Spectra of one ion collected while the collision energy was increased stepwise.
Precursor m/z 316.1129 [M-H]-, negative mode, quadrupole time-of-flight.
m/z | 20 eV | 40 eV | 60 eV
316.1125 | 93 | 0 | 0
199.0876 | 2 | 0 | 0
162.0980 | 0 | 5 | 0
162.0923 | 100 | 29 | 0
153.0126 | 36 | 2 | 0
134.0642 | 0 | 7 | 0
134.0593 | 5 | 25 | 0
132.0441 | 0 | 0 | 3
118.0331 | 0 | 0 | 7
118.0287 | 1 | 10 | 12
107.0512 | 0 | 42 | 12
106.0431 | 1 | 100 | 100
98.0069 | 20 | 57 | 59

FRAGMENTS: 162.0923 C10H12NO-; 153.0126 C6H5N2OS-; 134.0593 C8H8NO-; 118.0287 C7H4NO-; 107.0512 C7H7O-; 98.0069 C4H4NS-
FORMULA: C16H19N3O2S
NAME: 1-cyclopropyl-1-[(3-hydroxyphenyl)methyl]-3-[(4-methyl-1,3-thiazol-2-yl)methyl]urea
SMILES: Cc1csc(CNC(=O)N(Cc2cccc(O)c2)C2CC2)n1
